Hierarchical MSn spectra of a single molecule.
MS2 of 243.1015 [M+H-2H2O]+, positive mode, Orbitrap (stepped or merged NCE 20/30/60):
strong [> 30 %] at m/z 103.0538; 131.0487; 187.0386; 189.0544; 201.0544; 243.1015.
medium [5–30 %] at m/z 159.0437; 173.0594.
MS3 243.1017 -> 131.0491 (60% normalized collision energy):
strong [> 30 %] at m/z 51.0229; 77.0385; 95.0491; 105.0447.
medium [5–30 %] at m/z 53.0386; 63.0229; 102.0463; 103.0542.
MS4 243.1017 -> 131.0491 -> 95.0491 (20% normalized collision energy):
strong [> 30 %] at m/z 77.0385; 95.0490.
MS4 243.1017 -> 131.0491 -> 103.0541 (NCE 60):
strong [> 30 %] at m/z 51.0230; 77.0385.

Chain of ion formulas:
C15H15O3+ -(C6H8O2)-> C9H7O+ -(C3)-> C6H7O+
C15H15O3+ -(C6H8O2)-> C9H7O+ -(CO)-> C8H7+
1. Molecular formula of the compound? C15H18O5
2. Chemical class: Phenylpropanoids and polyketides > Coumarins and derivatives
3. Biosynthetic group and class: Shikimates and Phenylpropanoids > Coumarins > Simple coumarins
4. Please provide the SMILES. c12oc(=O)ccc1ccc(OC)c2CC(O)C(C)(C)O
5. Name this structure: Meranzin
6. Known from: Murraya paniculata, Phebalium tuberculosum, Murraya gleniei, Phebalium filifolium and others
